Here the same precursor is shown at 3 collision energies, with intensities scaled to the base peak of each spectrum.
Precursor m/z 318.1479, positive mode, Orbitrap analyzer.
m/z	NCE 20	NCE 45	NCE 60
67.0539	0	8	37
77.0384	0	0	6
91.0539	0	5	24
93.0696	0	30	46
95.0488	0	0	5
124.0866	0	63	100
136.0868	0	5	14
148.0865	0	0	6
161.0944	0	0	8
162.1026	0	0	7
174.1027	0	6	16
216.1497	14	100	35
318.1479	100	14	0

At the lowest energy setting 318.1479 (C16H21ClN5+) is the base peak; at the highest, 124.0866 (C6H10N3+) is.
ADDUCT: [M+H]+
FORMULA: C16H20ClN5
SMILES: Cc1ncnc(N2C3CCC2CC(n2cc(Cl)cn2)C3)c1C
